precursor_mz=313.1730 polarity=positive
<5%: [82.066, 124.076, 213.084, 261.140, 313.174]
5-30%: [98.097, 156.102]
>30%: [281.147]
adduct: [M+H]+
neutral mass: 312.1649
candidate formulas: C16H22F2N2O2 (+2.5 ppm), C14H27F2O3P (-2.8 ppm), C15H27ClF2O2 (-3.3 ppm), C22H20N2 (+9.9 ppm); 27 CHNOPSFCl formulas within 10 ppm
formula: C16H22F2N2O2
fragments: 281.147 C15H19F2N2O+, 156.102 C8H14NO2+, 124.076 C7H10NO+, 98.097 C6H12N+, 82.066 C5H8N+
smiles: COC1(C)CCN(C(=O)NC(c2ccccc2)C(F)F)CC1
instrument: Bruker timsTOF Pro 2
collision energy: 20 eV
ccs: 173.2
